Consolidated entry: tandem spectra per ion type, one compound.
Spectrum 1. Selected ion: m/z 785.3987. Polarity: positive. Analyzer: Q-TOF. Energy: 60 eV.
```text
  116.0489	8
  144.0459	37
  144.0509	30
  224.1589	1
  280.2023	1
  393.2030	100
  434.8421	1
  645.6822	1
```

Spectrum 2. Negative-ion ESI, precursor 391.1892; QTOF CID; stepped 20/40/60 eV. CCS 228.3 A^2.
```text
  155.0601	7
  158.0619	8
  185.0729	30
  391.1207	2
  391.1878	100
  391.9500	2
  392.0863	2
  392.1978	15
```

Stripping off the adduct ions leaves 392.1957 from 785.3987 as [2M+H]+, 392.1965 from 391.1892 as [M-H]-.
Formula: C21H24N6O2
Fragments: from the [M-H]- precursor, 185.0729 C11H9N2O-; 158.0619 C10H8NO-; 155.0601 C10H7N2-
Smiles: O=C(c1cccc2[nH]ccc12)N1CCN(c2cc(N3CCOCC3)ncn2)CC1
